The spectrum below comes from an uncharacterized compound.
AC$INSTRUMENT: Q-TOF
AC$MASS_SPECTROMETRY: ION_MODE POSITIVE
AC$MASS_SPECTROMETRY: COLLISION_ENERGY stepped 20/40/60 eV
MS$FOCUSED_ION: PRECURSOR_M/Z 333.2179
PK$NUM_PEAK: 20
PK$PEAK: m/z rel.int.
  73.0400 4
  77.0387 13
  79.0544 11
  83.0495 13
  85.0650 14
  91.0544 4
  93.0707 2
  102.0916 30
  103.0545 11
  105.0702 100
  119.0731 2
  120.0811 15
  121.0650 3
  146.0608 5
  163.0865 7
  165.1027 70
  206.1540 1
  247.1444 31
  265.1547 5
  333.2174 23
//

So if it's [M+H]+, the molecule itself is 333.2179 - 1.0073 = 332.2106 Da.
Of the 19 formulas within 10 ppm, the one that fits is C19H28N2O3 (+1.9 ppm, RDBE 7).
Peak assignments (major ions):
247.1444 C14H19N2O2+, loss of C5H10O
165.1027 C9H13N2O+, loss of C10H16O2
120.0811 C8H10N+, loss of C11H19NO3
105.0702 C8H9+, loss of C11H20N2O3
102.0916 C5H12NO+, loss of C14H17NO2
Portions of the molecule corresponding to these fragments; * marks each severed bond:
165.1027 *Cc1cccc(CNC(=O)N*)c1
120.0811 *Cc1cccc(CN*)c1
105.0702 *Cc1cccc(C*)c1
102.0916 *NC1(C)CCOC1
Conclusion: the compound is CC1(NC(=O)NCc2cccc(COC3CCCC3)c2)CCOC1, formula C19H28N2O3.
